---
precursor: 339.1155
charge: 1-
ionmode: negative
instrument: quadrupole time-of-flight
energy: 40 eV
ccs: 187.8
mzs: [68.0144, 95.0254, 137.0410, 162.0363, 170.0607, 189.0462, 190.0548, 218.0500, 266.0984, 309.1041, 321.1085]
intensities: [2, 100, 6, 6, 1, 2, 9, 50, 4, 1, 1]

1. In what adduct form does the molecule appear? [M-H]-
2. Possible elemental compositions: C19H17FN2O3 (+1.3 ppm), C13H23Cl2FN4O (-1.5 ppm), C16H18F2N2O4 (-2.0 ppm); 69 CHNOPSFCl formulas within 10 ppm
3. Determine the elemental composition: C19H17FN2O3
4. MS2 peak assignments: 218.0500 C11H7FN2O2-, 190.0548 C10H7FN2O-, 95.0254 C4H3N2O-
5. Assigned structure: O=C(Cc1coc(-c2ccc(F)cc2)n1)NC(CO)c1ccccc1
